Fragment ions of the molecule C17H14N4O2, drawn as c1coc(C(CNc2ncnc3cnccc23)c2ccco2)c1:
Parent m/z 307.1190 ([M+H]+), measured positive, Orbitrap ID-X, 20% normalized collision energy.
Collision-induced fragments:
307.119,100 239.092,16 159.066,15 161.059,8
160.074,7 147.066,5
